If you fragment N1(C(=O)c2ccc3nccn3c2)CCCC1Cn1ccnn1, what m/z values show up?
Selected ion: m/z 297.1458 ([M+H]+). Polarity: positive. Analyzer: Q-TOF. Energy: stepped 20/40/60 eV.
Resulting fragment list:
mz_values = [117.0450, 118.0529, 131.0607, 132.0684, 145.0400, 159.0563, 159.0921, 228.1136, 297.1461]
intensity_values = [25, 14, 21, 70, 42, 7, 10, 100, 48]
annotation = ["C7H5N2+", "C7H6N2+", "", "", "C8H5N2O+", "C9H7N2O+", "", "C13H14N3O+", "C15H17N6O+"]
